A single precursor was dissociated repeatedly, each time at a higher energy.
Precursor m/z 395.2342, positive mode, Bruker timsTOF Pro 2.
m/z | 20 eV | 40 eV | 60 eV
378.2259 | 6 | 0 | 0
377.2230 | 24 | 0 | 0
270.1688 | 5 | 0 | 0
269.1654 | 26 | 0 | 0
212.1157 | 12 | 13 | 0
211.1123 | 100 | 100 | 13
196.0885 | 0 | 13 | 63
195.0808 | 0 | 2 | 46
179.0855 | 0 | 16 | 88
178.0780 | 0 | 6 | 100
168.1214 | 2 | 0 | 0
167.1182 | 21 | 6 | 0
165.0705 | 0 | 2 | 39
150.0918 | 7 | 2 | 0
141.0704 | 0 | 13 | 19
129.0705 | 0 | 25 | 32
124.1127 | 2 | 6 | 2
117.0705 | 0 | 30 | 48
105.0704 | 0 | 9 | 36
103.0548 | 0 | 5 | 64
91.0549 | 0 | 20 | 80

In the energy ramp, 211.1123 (C15H15O+) starts as the base peak and 178.0780 (C14H10+) ends as it.
Question: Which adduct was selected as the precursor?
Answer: [M+H]+
Question: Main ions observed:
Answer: 377.2230 C24H29N2O2+, 269.1654 C17H21N2O+, 211.1123 C15H15O+, 196.0885 C14H12O+, 195.0808 C14H11O+, 179.0855 C14H11+, 178.0780 C14H10+, 167.1182 C9H15N2O+
Question: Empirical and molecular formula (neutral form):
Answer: C24H30N2O3
Question: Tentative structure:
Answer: COc1ccc(C(Cc2ccccc2)NC(=O)N2CCC(O)(C3CC3)CC2)cc1
